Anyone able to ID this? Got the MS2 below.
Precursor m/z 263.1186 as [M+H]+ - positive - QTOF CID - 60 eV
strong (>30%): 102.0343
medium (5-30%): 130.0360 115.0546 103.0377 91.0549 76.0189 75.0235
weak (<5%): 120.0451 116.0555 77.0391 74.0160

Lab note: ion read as [M+H]+, so M = 263.1186 - 1.0073 = 262.1113 Da.
18 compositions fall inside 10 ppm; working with C17H14N2O (+2.7 ppm; RDBE 12).
Peak-by-peak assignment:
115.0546 C9H7+, loss of C8H8N2O
102.0343 C7H4N+, loss of C10H11NO
91.0549 C7H7+, loss of C10H8N2O; benzyl/tropylium
75.0235 C6H3+, loss of C11H12N2O
74.0160 C6H2+, loss of C11H13N2O
Record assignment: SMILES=N#Cc1ccc(C(=O)N2CCc3ccccc3C2)cc1; formula=C17H14N2O
